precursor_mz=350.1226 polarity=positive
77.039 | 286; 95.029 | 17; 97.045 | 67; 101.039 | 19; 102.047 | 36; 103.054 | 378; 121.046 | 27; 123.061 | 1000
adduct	[M+H]+
formula	C18H20FNO3S
diagnostic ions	77.039 = phenyl
groups	amide; sulfone; benzene ring; aryl fluoride
smiles	CCS(=O)(=O)c1cccc(CC(=O)NCc2ccc(C)c(F)c2)c1
instrument	Bruker timsTOF Pro 2
collision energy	60 eV
ccs	185.6
